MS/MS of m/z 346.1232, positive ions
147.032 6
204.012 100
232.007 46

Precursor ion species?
[M+H]+
Formula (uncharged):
C17H19N3O3S
Connectivity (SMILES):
CN(C(=O)c1cnc(-c2ccc3c(c2)OCO3)s1)C(CN)C1CC1
MS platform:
Bruker timsTOF Pro 2
Collision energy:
40 eV
Collision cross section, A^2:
189.5
